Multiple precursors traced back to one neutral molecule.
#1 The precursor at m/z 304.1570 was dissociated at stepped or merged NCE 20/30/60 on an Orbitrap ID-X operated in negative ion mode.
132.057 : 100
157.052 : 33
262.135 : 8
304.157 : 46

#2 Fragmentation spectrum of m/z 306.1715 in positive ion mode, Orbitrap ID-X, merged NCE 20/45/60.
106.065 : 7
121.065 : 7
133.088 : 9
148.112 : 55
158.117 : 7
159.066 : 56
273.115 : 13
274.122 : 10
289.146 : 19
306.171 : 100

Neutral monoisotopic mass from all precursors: 305.1643 from 304.1570 as [M-H]-; 305.1642 from 306.1715 as [M+H]+.
FORMULA	C18H19N5
FRAGMENTS	from the [M+H]+ precursor, 289.146 C18H17N4+, 274.122 C17H14N4+, 273.115 C17H13N4+, 159.066 C8H7N4+
SMILES	CC(C)c1ccc(C2N=C(N)Nc3nc4ccccc4n32)cc1
